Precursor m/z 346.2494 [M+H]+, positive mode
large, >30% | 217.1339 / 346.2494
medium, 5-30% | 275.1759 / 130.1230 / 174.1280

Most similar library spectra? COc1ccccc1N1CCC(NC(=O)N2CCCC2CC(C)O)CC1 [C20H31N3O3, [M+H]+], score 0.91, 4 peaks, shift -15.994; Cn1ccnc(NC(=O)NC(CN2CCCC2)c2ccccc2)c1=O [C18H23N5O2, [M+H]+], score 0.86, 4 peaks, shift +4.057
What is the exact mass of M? 345.2416
Q: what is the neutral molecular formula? C20H31N3O2
Precursor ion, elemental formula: C20H32N3O2+
MS2 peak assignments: 275.1759 C16H23N2O2+; 217.1339 C13H17N2O+; 174.1280 C12H16N+; 130.1230 C7H16NO+
Determine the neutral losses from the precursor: C4H9N (pyrrolidine) to 275.1759
Identify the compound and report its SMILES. COCC1CCCN(C(=O)NC(CN2CCCC2)c2ccccc2)C1
Compound: 3-(methoxymethyl)-N-[1-phenyl-2-(pyrrolidin-1-yl)ethyl]piperidine-1-carboxamide
Which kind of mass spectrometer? Bruker timsTOF Pro 2
Which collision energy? 20 eV
CCS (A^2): 185.6
